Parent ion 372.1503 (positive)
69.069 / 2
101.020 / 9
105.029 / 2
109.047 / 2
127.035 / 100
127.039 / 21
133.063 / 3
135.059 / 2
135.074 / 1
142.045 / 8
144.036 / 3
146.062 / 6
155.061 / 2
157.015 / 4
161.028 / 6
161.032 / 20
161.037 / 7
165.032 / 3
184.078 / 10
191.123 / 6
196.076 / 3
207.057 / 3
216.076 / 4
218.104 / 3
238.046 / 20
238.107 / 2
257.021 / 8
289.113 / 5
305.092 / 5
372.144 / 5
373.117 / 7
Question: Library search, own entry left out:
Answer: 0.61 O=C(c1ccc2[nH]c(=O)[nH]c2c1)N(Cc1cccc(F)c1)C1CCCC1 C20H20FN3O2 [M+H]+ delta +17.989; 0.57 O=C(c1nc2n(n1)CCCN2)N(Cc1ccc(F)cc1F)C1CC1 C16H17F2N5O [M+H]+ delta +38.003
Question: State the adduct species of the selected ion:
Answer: [M+Na]+
Question: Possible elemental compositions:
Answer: C18H21F2N3O2 (+2.6 ppm), C17H26ClF2NO2 (-2.7 ppm), C20H28ClNS (-5.8 ppm), C13H21F6N3O (+6.3 ppm), C16H29FNO2PS (-8.6 ppm); 50 CHNOPSFCl formulas within 10 ppm
Question: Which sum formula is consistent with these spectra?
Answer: C18H21F2N3O2
Question: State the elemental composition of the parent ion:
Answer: C18H21F2N3NaO2+
Question: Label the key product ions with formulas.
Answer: 161.032 C6H6N2NaO2+, 127.039 C7H6NNa+, 127.035 C7H5F2+
Question: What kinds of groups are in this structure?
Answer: urea; benzene ring; aryl fluoride
Question: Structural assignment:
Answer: Cc1cc(CNC(=O)N(Cc2cc(F)ccc2F)C2CCCC2)no1
Question: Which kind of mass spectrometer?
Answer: Bruker timsTOF Pro 2
Question: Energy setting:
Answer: 40 eV
Question: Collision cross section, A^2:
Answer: 186.2
